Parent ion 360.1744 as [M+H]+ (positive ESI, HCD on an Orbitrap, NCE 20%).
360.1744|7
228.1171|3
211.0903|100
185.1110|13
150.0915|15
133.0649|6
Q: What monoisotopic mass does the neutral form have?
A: 359.1667
Q: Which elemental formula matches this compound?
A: C19H25N3O2S
Q: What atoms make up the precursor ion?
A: C19H26N3O2S+
Q: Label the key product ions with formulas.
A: 211.0903 C10H15N2OS+, 185.1110 C9H17N2S+, 150.0915 C9H12NO+
Q: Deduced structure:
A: CC(C)(C)c1nc(CCNC(=O)NC2c3ccccc3CC2O)cs1
